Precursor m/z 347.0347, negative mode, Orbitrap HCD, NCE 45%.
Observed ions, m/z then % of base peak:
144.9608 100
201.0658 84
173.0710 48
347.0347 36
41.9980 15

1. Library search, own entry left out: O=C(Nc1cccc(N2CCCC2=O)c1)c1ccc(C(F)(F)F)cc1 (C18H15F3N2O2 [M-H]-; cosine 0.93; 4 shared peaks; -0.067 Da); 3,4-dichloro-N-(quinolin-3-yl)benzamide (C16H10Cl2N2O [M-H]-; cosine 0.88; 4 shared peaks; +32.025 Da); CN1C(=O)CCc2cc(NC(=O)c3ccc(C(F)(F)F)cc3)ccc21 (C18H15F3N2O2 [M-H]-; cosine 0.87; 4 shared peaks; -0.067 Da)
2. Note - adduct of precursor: [M-H]-
3. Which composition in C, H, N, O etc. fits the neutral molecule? C17H14Cl2N2O2
4. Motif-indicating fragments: 41.9980 = cyanate
5. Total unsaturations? 11
6. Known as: 3,4-dichloro-N-[4-(2-oxo-1-pyrrolidinyl)phenyl]benzamide
7. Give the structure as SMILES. c1cc(C(=O)Nc2ccc(N3CCCC3=O)cc2)cc(Cl)c1Cl
